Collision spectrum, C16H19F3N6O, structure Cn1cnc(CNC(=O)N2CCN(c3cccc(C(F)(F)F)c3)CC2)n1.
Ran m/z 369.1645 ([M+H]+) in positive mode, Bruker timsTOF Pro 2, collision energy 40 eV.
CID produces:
MZ intensity Annotation
69.045 3 C3H5N2+
96.056 87
139.062 22 C5H7N4O+
172.037 4 C8H5F3N+
186.053 2 C9H7F3N+
188.069 65 C9H9F3N+
200.068 3 C10H9F3N+
212.069 3 C11H9F3N+
214.084 9 C11H11F3N+
215.080 9 C10H10F3N2+
228.088 4
229.095 10 C11H12F3N2+
231.111 100 C11H14F3N2+
257.091 19 C12H12F3N2O+
